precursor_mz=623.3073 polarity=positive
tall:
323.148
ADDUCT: [2M+Na]+
FORMULA: C16H20N4O2
FRAGMENTS: 323.148 C16H20N4NaO2+
SMILES: Cc1ccc(C)c(N2CCN(C(=O)c3noc(C)n3)CC2)c1
INSTRUMENT: Bruker timsTOF Pro 2
COLLISION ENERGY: 20/40/60 eV combined
CCS: 274.7
